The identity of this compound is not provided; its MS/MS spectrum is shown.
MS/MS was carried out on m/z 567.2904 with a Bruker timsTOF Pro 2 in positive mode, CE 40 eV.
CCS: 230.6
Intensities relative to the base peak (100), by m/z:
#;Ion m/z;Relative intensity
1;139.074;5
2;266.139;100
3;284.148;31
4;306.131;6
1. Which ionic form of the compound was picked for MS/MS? [2M+H]+
2. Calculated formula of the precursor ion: C28H43N2O10+
3. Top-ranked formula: C14H21NO5
4. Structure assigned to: (1RS,2SR,3RS,4SR)-3-[(2RS&,3RS&)-3-methyl-1,4-dioxane-2-amido]bicyclo[2.2.1]heptane-2-carboxylic acid
5. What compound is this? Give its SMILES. CC1OCCOC1C(=O)NC1C2CCC(C2)C1C(=O)O
